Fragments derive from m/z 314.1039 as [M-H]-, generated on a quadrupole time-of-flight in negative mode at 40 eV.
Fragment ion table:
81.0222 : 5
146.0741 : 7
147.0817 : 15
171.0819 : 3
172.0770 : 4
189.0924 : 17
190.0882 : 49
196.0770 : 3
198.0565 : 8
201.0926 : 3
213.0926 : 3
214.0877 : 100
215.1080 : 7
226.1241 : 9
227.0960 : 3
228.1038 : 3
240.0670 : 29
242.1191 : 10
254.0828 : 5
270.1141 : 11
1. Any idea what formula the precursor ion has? C17H16NO5-
2. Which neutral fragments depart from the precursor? C3H6O2 (C3H6O2 (methyl acetate or propionic acid)) to 240.0670
3. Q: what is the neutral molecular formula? C17H17NO5
4. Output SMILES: CC1(C)Cc2ccc(C(=O)NCc3ccc(C(=O)O)o3)cc2O1
